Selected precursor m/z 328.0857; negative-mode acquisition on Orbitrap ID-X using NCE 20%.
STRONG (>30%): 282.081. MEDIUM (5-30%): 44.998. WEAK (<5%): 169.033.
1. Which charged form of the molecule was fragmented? [M+HCOO]-
2. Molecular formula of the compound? C13H17NO4S
3. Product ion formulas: 282.081 C13H16NO4S-
4. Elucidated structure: Cc1ccc(C(=O)NC2CCOC2)cc1S(C)(=O)=O
